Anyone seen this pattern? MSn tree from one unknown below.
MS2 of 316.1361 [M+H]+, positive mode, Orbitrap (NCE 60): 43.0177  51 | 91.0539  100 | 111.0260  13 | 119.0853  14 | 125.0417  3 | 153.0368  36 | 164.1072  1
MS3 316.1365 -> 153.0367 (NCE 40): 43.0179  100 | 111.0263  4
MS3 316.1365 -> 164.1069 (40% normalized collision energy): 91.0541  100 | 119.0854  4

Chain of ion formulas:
C18H22NO2S+ -(C10H13NO)-> C8H9OS+
C18H22NO2S+ -(C8H8OS)-> C10H14NO+
Give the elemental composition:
C18H21NO2S
Propose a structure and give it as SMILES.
CCC(C(=O)NCCc1ccc(C(C)=O)s1)c1ccccc1
